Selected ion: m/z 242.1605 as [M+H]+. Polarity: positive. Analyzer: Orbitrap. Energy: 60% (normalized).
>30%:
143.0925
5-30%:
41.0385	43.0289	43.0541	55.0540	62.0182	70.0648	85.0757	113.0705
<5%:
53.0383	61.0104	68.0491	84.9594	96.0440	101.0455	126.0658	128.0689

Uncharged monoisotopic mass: 241.1539. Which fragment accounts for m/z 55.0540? C4H7+. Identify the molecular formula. C10H19N5O2. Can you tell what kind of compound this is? Triazoles. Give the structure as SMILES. Nn1c(C(C)C)nn(C(=O)NC(C)(C)C)c1=O. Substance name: Amicarbazone.
